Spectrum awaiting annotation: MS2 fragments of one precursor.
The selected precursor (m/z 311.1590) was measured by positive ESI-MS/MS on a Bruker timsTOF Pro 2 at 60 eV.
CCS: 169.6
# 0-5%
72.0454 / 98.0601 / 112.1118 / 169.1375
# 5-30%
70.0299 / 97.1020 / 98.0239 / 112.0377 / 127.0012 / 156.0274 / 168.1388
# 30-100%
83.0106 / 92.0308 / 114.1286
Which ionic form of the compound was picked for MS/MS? [M+H]+
Give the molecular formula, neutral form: C13H21F3N2O3
What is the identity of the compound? 2,2,2-trifluoroethyl N-[3-(2,6-dimethylpiperidin-1-yl)-3-oxopropyl]carbamate
Structure, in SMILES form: C(CNC(=O)OCC(F)(F)F)C(=O)N1C(C)CCCC1C
